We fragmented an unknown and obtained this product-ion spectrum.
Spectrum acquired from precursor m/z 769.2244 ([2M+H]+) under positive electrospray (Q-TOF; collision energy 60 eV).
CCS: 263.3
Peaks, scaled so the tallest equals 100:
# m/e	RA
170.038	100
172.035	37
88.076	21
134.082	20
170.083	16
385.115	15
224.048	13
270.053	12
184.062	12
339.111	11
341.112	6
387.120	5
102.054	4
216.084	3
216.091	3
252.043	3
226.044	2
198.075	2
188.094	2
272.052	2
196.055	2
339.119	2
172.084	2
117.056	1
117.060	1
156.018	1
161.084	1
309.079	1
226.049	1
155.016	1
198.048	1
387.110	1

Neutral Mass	384.1088
Precursor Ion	C34H43Cl2N4O12+
Fragments	385.115 C17H22ClN2O6+; 339.111 C16H20ClN2O4+; 224.048 C11H11ClNO2+; 184.062 C8H10NO4+; 170.083 C8H12NO3+; 170.038 C8H9ClNO+; 134.082 C5H12NO3+; 88.076 C4H10NO+
Formula	C17H21ClN2O6
Rdbe	8
Groups	carboxylic acid, amide, lactam, methoxy, benzene ring, aryl chloride
Smiles	COCC(C)(NC(=O)C1CC(=O)N(c2cc(Cl)ccc2OC)C1)C(=O)O
